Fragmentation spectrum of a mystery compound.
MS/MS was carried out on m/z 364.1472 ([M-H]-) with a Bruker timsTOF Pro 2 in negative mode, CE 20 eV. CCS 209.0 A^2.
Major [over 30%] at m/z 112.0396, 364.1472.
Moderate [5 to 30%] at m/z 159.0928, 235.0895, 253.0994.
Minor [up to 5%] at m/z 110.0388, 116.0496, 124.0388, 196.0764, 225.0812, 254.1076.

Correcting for [M-H]-, the parent compound comes out at 364.1472 + 1.0073 = 365.1545 Da.
Formula: C21H20FN3O2, +1.4 ppm, RDBE 13 (one of 74 candidates at 10 ppm).
Top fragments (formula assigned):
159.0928 C10H11N2-, loss of C11H8FNO2
112.0396 C5H6NO2-, loss of C16H13FN2
Pieces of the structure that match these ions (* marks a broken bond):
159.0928 *N(C)Cc1cc2ccccc2[nH]1
112.0396 *C(=O)C1CC(=O)N(*)C1
Answer: C21H20FN3O2, CN(Cc1cc2ccccc2[nH]1)C(=O)C1CC(=O)N(c2ccc(F)cc2)C1
